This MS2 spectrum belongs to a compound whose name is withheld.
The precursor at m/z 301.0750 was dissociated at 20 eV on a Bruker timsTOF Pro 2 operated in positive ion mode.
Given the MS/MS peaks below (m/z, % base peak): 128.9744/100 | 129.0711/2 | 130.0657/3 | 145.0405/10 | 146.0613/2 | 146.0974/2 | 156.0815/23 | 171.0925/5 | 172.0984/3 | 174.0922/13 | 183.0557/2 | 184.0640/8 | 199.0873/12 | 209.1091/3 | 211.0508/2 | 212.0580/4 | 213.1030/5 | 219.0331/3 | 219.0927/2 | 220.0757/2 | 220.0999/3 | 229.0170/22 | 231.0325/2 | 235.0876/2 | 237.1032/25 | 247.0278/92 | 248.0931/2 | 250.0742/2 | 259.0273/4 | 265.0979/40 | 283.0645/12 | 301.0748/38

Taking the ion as [M+H]+, the neutral mass is 301.0750 - 1.0073 = 300.0677 Da.
Accurate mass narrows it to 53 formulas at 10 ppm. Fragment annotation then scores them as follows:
C7H15ClFN6O2P +3.5 ppm, 95%
C16H13ClN2O2 +3.9 ppm, 96%
C15H13N2O3P +4.5 ppm, 87%
Coverage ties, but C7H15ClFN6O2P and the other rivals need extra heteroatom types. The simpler C16H13ClN2O2 is right (+3.9 ppm; RDBE 11).
Formulas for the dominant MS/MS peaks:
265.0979 C16H13N2O2+, loss of hydrogen chloride (ClH)
247.0278 C12H8ClN2O2+, loss of C4H6
237.1032 C15H13N2O+, loss of CHClO
229.0170 C12H6ClN2O+, loss of C4H8O
174.0922 C11H12NO+, loss of C5H2ClNO
156.0815 C11H10N+, loss of C5H4ClNO2
128.9744 C5H2ClO2+, loss of C11H12N2
Candidate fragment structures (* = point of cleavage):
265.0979 *c1ccc(C(=O)N(c2ccccc2C#N)C2CCC2)o1
247.0278 *N(C(=O)c1ccc(Cl)o1)c1ccccc1C#N
174.0922 *C(=O)N(c1ccccc1*)C1CCC1
128.9744 *C(=O)c1ccc(Cl)o1
Candidate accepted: Clc1ccc(C(=O)N(c2ccccc2C#N)C2CCC2)o1, C16H13ClN2O2.
